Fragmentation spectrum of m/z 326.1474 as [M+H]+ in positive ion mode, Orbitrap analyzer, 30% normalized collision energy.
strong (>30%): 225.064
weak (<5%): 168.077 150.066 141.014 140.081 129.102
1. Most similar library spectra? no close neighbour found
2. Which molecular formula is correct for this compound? C16H18F3N3O
3. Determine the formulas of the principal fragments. 225.064 C11H8F3N2+
4. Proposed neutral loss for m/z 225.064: C5H11NO
5. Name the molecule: N-({4-[3-(trifluoromethyl)-1H-pyrazol-1-yl]phenyl}methyl)oxan-4-amine
6. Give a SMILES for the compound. FC(F)(F)c1ccn(-c2ccc(CNC3CCOCC3)cc2)n1
